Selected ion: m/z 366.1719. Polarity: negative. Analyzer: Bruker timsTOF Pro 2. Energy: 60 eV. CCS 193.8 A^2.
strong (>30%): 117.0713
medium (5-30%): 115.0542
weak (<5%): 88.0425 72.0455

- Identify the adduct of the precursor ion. [M-H]-
- Mass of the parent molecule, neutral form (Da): 367.1784
- Possible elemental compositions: C22H25NO4 (+2.2 ppm), C16H27F2NO6 (-4.0 ppm), C13H24F3N7S (+7.0 ppm), C10H22F5N7O2 (+10.0 ppm); 52 CHNOPSFCl formulas within 10 ppm
- Give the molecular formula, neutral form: C22H25NO4
- Functional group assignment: carboxylic acid, amide, benzene ring, pyrrolidine
- Structure, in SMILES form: Cc1ccccc1COC(C)C(=O)N1CC(C(=O)O)C(c2ccccc2)C1
